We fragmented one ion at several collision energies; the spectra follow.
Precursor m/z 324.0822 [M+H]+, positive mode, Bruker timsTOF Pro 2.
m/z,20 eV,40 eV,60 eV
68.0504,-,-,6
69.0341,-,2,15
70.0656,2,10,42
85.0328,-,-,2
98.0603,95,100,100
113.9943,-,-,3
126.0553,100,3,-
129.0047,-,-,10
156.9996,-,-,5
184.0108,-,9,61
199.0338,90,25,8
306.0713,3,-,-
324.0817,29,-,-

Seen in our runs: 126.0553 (C6H8NO2+) tops the low-energy scan, 98.0603 (C5H8NO+) tops the high-energy scan.
1. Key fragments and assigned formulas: 199.0338 C8H8FN2OS+, 184.0108 C7H5FN2OS+, 126.0553 C6H8NO2+, 98.0603 C5H8NO+, 70.0656 C4H8N+, 69.0341 C4H5O+
2. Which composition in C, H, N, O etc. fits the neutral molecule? C14H14FN3O3S
3. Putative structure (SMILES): COc1cc(F)cc2sc(NC(=O)CN3CCCC3=O)nc12
4. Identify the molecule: N-(6-fluoro-4-methoxy-1,3-benzothiazol-2-yl)-2-(2-oxopyrrolidin-1-yl)acetamide
